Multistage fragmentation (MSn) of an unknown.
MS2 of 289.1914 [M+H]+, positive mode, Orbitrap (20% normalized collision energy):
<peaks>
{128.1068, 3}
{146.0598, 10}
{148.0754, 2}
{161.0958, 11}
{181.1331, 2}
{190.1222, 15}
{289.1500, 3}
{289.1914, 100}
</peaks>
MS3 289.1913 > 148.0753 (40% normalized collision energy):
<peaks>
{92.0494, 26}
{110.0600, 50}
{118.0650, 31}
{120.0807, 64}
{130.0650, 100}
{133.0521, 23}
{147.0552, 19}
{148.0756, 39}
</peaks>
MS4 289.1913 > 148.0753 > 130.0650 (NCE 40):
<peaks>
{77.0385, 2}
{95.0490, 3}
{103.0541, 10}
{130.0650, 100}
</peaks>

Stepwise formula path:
C17H25N2O2+ -(C8H15NO)-> C9H10NO+ -(H2O)-> C9H8N+
Determine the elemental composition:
C17H24N2O2
Connectivity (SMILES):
CCCC1(CO)CCN(C(=O)c2cccnc2C2CC2)C1
